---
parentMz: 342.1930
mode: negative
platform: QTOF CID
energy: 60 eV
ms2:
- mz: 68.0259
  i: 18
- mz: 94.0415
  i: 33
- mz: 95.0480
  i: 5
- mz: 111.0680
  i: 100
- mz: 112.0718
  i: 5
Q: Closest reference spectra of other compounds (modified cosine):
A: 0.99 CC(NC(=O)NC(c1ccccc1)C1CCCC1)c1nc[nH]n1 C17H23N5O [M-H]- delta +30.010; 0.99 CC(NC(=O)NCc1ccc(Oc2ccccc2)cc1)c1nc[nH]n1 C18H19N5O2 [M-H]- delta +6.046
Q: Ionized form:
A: [M-H]-
Q: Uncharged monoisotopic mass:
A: 343.2008
Q: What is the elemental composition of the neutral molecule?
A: C18H25N5O2
Q: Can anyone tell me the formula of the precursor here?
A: C18H24N5O2-
Q: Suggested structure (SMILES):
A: CC(NC(=O)NCc1ccc(OC2CCCCC2)cc1)c1nc[nH]n1
